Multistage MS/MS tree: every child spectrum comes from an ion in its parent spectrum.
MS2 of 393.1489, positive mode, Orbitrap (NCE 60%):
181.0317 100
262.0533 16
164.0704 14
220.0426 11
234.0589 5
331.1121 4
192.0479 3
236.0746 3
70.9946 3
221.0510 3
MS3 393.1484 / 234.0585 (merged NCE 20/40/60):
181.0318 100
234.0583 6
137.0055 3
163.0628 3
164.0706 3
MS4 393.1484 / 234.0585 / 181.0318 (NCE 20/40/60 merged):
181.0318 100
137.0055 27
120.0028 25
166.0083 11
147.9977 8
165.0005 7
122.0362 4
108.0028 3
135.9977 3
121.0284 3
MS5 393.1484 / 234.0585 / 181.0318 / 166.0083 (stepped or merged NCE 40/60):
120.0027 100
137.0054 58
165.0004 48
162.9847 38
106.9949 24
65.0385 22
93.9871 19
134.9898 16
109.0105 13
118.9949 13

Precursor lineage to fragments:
C19H25N2O5S+, minus C7H13NO3 gives C12H12NO2S+, minus C3H3N gives C9H9O2S+, minus CH3 gives C8H6O2S+
So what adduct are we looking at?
[M+H]+
Candidate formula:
C19H24N2O5S
Structural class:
Organic acids and derivatives > Carboxylic acids and derivatives > Amino acids, peptides, and analogues
Annotated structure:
c1(C)nc(-c2ccc(OC)c(OC)c2)sc1C(=O)NC(CC(C)C)C(=O)O
Compound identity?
EiM08-12818
